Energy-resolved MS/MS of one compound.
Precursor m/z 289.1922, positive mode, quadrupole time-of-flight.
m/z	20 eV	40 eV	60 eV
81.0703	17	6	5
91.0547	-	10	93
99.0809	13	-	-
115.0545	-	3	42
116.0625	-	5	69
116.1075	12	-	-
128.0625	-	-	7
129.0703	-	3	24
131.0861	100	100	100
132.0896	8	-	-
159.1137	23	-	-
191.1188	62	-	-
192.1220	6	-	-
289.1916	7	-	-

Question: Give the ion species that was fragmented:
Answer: [M+H]+
Question: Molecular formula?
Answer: C17H24N2O2
Question: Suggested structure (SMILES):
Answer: C1Cc2c(C)cccc2C1NC(=O)NC(C)(CO)C1CC1
